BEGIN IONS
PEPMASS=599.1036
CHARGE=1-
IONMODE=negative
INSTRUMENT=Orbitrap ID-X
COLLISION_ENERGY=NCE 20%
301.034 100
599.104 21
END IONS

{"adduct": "[M-H]-", "candidate_formulas": "C28H24O15 (-1.1 ppm), C22H20ClF3N8O7 (+2.2 ppm), C20H28Cl2F5N4O5P (+2.4 ppm), C26H29Cl2F2N4O2PS (+2.5 ppm), C30H25Cl2F3N4S (-3.4 ppm); 528 CHNOPSFCl formulas within 5 ppm", "formula": "C28H24O15", "smiles": "CC1OC(Oc2c(-c3ccc(O)c(O)c3)oc3cc(O)cc(O)c3c2=O)C(O)C(OC(=O)c2cc(O)c(O)c(O)c2)C1O", "name": "3''-Galloylquercitrin"}
